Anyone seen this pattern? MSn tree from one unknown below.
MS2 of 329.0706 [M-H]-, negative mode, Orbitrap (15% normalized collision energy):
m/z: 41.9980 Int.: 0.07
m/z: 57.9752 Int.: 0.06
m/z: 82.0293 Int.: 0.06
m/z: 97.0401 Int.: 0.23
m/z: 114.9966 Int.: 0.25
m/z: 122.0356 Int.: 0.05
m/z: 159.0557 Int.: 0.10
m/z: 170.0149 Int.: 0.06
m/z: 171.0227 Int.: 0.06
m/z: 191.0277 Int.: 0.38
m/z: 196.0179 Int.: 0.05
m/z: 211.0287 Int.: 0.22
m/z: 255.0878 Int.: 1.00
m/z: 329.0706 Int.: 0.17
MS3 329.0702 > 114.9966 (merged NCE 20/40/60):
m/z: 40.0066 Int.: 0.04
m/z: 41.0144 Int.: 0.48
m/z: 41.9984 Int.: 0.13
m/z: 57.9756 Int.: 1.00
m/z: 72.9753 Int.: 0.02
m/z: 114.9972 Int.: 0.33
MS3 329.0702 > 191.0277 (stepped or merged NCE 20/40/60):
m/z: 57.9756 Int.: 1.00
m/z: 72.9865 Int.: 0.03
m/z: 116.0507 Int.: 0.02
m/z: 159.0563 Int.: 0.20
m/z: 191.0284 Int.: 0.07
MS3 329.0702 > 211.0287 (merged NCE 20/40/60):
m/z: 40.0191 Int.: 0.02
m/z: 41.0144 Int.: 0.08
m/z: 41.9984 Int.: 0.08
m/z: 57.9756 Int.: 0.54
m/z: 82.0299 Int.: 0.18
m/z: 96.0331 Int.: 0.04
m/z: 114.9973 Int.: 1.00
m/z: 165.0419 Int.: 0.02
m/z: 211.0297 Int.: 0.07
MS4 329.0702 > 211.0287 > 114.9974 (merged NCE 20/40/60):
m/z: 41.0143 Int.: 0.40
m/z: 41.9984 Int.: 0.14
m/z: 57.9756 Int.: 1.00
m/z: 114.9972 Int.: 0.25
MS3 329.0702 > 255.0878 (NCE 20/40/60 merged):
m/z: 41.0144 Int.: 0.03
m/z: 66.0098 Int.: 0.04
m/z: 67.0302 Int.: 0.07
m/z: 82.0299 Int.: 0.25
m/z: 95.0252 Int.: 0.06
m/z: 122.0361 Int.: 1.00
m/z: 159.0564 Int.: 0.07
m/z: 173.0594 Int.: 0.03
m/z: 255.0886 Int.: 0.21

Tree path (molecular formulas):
C15H13N4O3S- -(C12H10N2O2)-> C3H3N2OS-
C15H13N4O3S- -(C6H6N2O2)-> C9H7N2OS-
C15H13N4O3S- -(C8H6O)-> C7H7N4O2S- -(C4H4N2O)-> C3H3N2OS-
Question: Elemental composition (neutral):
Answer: C15H14N4O3S
Question: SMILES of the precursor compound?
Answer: Cc1cc(NC(=O)CSc2nnc(Cc3ccccc3)o2)no1
